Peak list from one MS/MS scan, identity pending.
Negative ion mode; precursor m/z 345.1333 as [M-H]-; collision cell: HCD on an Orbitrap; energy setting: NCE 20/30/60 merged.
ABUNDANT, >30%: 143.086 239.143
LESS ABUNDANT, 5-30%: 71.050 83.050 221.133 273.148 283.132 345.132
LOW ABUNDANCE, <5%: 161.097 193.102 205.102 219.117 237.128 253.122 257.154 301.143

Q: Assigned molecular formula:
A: C19H22O6
Q: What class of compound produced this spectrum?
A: Terpene lactones
Q: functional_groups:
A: carboxylic acid, lactone, alcohol
Q: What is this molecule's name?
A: Gibberellic Acid 3-Isolactone
Q: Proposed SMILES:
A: C=C1CC23CC1(O)CCC2C1=CC2OC(=O)C(C)(C2O)C1C3C(=O)O
